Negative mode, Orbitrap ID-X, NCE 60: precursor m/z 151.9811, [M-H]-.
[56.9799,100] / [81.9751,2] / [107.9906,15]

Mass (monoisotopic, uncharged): 152.9884
Formula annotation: C6H3NO2S
Any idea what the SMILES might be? N#Cc1csc(C(=O)O)c1
Compound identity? 4-Cyanothiophene-2-carboxylic acid
